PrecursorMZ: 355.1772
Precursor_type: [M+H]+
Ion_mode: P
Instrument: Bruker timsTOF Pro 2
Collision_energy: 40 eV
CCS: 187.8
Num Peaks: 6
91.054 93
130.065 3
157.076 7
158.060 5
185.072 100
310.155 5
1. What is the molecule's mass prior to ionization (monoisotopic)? 354.1692
2. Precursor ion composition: C19H23N4O3+
3. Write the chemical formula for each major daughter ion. 310.155 C18H20N3O2+; 185.072 C11H9N2O+; 157.076 C10H9N2+; 91.054 C7H7+
4. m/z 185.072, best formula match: C11H9N2O+
5. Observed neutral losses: CH3NO (formamide (or NH3 + CO)) to 310.155
6. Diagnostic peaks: 91.054 = benzyl/tropylium
7. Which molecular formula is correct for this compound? C19H22N4O3
8. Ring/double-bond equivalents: 11
9. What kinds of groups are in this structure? amide, benzene ring, pyrrolidine, pyrazole
10. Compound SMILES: NC(=O)C12CCOCC1CN(C(=O)c1ccn(Cc3ccccc3)n1)C2
